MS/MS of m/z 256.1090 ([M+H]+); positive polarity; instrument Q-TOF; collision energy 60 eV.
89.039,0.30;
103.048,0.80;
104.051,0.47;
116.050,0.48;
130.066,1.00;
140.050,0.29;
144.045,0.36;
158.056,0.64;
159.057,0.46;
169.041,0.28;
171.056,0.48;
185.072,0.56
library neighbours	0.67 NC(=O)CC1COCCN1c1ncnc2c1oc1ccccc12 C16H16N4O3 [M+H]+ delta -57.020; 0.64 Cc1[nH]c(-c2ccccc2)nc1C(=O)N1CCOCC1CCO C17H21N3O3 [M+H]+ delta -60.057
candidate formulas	C11H14FN3O3 (-0.8 ppm), C12H18NO3P (-2.8 ppm), C14H13N3O2 (+3.7 ppm), C7H10FN9O (+9.8 ppm); 17 CHNOPSFCl formulas within 10 ppm
formula	C14H13N3O2
fragments	171.056 C10H7N2O+; 169.041 C10H5N2O+
smiles	c1ccc2c(c1)oc1c(N3CCOCC3)ncnc12
